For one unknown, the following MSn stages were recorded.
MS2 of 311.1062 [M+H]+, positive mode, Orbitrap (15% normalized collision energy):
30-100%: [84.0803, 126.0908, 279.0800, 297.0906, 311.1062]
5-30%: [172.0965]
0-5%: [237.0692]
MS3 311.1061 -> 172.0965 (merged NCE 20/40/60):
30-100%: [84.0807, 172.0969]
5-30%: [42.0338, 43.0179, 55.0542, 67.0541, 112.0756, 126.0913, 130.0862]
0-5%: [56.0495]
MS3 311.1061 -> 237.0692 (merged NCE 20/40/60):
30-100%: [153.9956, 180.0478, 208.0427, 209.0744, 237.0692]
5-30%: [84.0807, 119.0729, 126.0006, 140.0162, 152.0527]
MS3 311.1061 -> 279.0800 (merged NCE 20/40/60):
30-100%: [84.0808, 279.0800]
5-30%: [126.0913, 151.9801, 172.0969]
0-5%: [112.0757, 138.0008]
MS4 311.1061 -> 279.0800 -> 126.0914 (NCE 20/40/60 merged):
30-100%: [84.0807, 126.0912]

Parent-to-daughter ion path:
C14H19N2O4S+ -(C3H6O2)-> C11H13N2O2S+
C14H19N2O4S+ -(CH4O)-> C13H15N2O3S+ -(C6H3NO2S)-> C7H12NO+
- Candidate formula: C14H18N2O4S
- Structure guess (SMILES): COC(=O)c1csc(NC(=O)C2(C)CCN(C(C)=O)C2)c1
